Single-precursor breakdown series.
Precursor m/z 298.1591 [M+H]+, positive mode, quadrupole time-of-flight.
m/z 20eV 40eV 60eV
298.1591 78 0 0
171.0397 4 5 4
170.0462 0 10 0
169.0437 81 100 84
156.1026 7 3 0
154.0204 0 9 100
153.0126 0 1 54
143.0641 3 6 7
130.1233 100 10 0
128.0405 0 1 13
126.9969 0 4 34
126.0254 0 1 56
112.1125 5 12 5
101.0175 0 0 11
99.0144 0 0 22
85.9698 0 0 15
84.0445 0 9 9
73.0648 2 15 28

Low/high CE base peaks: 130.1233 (C7H16NO+) / 154.0204 (C6H6N2OS+).
FRAGMENTS	169.0437 C7H9N2OS+, 154.0204 C6H6N2OS+, 153.0126 C6H5N2OS+, 130.1233 C7H16NO+, 128.0405 C5H8N2S+, 126.9969 C4H3N2OS+, 126.0254 C5H6N2S+, 112.1125 C7H14N+
FORMULA	C14H23N3O2S
SMILES	C1(C)(C)CN(C(=O)Nc2ncc(C(C)C)s2)CC(C)O1
NAME	2,2,6-trimethyl-N-[5-(propan-2-yl)-1,3-thiazol-2-yl]morpholine-4-carboxamide
